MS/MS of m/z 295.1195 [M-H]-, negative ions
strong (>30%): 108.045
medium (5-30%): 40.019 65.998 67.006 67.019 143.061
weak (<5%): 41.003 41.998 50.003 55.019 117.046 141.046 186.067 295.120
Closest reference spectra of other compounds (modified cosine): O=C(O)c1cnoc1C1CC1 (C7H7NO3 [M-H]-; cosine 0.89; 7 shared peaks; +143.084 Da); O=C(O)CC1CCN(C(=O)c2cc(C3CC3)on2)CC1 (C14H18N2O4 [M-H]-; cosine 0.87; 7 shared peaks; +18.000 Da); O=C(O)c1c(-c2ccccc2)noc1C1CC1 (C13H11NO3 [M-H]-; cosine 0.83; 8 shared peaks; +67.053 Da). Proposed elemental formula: C16H16N4O2. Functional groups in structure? amide, benzene ring, imidazole. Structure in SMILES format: CC(NC(=O)c1cc(C2CC2)on1)c1nc2ccccc2[nH]1. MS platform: Orbitrap ID-X, MSn scans merged into one pseudo-MS2. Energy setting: stepped or merged NCE 15/20/40/60.
